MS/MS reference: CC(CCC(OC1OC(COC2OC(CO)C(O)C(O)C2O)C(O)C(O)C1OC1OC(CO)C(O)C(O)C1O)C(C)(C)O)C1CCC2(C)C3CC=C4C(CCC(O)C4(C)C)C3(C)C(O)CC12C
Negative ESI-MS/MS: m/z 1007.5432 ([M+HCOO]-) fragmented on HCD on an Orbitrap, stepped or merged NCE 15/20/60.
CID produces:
59.0132	46	C2H3O2-
71.0132	100	C3H3O2-
73.0289	25	C3H5O2-
83.0132	13	C4H3O2-
85.0288	39	C4H5O2-
87.0081	13	C3H3O3-
89.0238	50	C3H5O3-
95.0131	10	C5H3O2-
97.0288	14	C5H5O2-
99.0081	10	C4H3O3-
101.0238	83	C4H5O3-
113.0238	50	C5H5O3-
119.0343	15	C4H7O4-
125.0237	26	C6H5O3-
131.0342	11	C5H7O4-
161.0447	18	C6H9O5-
